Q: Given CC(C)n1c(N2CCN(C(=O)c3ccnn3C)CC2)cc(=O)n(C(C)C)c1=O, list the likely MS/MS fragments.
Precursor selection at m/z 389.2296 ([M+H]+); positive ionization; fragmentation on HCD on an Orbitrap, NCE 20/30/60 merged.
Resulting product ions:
109.0393 (100, C5H5N2O+), 305.1356 (63, C13H17N6O3+), 347.1823 (62, C16H23N6O3+), 389.2293 (13, C19H29N6O3+), 288.1093 (5, C13H14N5O3+), 152.0815 (3, C7H10N3O+), 178.0974 (2, C9H12N3O+), 262.1299 (2)
